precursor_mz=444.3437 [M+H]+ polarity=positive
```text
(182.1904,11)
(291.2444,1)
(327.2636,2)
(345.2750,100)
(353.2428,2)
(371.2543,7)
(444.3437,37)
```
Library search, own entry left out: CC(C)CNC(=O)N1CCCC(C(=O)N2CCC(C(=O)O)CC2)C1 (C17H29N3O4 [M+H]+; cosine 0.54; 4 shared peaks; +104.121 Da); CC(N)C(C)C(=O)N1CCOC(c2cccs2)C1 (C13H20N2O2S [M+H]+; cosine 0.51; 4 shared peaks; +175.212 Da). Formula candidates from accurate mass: C23H45N3O5 (+1.1 ppm), C26H44F3NO (-2.4 ppm), C24H46FN3OS (+4.2 ppm); 10 CHNOPSFCl formulas within 5 ppm. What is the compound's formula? C23H45N3O5. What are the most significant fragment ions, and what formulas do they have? 371.2543 C19H35N2O5+; 345.2750 C18H37N2O4+; 182.1904 C12H24N+. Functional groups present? alcohol, tertiary amine, urea, piperidine. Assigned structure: CC(C)(C)NC(=O)N(CCCCCCN1CC(O)C(O)C(O)C1CO)C1CCCCC1. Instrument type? Orbitrap ID-X. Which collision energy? NCE 20%.
